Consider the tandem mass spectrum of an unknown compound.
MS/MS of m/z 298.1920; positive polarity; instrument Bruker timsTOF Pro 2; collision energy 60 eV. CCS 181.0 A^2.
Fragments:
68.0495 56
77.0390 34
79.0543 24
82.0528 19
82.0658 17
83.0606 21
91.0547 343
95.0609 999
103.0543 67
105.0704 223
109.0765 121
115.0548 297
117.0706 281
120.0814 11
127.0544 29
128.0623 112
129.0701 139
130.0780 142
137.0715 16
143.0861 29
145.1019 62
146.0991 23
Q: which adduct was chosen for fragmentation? [M+H]+. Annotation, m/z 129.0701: C10H9+. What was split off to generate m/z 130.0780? C8H14N3O. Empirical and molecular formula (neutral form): C18H23N3O. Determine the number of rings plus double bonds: 9. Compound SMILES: Cn1cc(CCC(=O)N2CCc3ccccc3C2(C)C)cn1.
